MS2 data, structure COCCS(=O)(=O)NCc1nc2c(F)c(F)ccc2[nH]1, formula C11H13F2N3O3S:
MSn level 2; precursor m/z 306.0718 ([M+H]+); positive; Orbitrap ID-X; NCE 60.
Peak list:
major (over 30%) at m/z 167.0413 [C8H5F2N2+].
moderate (5 to 30%) at m/z 155.0411 [C7H5F2N2+]; 147.0350 [C8H4FN2+]; 140.0303; 59.0489 [C3H7O+].
minor (up to 5%) at m/z 165.0456.
